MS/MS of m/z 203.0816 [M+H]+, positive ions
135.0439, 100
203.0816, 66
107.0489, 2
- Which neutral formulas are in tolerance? C11H10N2O2 (+0.5 ppm), C8H14ClF3 (+3.5 ppm), C6H13F3N2S (-4.1 ppm), C6H11ClN6 (+4.7 ppm)
- Elemental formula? C11H10N2O2
- Propose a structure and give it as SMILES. n1(Cc2ccc(C(=O)O)cc2)ccnc1
- Which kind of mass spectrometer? Orbitrap ID-X
- Energy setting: NCE 20%
